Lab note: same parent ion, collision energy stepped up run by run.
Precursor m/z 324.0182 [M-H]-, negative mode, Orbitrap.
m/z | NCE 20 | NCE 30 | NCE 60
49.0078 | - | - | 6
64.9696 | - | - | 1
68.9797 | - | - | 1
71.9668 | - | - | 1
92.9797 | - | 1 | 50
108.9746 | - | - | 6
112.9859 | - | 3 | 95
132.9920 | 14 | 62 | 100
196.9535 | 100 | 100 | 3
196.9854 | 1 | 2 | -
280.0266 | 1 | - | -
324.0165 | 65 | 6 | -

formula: C11H13F2NO4S2
smiles: c1(S(=O)(=O)N2CCCCC2C(=O)O)cscc1C(F)F
